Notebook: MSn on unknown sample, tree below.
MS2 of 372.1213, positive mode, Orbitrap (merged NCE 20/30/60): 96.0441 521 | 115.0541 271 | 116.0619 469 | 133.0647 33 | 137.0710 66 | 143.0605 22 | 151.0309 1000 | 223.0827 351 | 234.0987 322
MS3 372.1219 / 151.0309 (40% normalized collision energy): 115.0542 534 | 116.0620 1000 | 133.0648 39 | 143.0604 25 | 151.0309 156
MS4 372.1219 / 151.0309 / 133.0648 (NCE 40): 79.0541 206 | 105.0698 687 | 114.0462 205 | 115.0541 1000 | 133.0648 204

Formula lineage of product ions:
C18H19ClN5O2+, minus C9H11N5O2 gives C9H8Cl+
ADDUCT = [M+H]+
FORMULA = C18H18ClN5O2
SMILES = Cc1cc(Cn2nnc(C(=O)N3CCC3c3ccc(Cl)cc3)c2C)on1
